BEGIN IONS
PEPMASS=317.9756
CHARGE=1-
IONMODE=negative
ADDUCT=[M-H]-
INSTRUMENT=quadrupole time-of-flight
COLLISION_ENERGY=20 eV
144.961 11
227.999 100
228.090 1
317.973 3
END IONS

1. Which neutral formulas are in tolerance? C8H3F2N5O5S (+1.8 ppm), C12H11Cl2NO3S (-2.5 ppm), C8H6FN5O4S2 (-5.2 ppm), C9H4F3N5OS2 (+6.1 ppm), C15H7Cl2NO3 (+8.1 ppm); 70 CHNOPSFCl formulas within 10 ppm
2. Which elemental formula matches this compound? C12H11Cl2NO3S
3. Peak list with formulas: 227.999 C10H8Cl2NO-; 144.961 C6H3Cl2-
4. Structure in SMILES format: S1CCC(NC(=O)c2ccc(Cl)cc2Cl)(C(=O)O)C1
5. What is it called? 3-(2,4-dichlorobenzamido)thiolane-3-carboxylic acid
